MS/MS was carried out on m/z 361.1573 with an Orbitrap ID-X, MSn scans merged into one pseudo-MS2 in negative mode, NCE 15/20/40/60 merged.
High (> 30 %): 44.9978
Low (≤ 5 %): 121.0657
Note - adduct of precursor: [M+HCOO]-
Candidate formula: C18H21FN2O2
State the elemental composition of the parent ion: C19H22FN2O4-
MS2 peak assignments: 121.0657 C8H9O-
Substructures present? urea, benzene ring, aryl fluoride
Structure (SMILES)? Cc1cc(C)cc(OCCNC(=O)NCc2ccc(F)cc2)c1
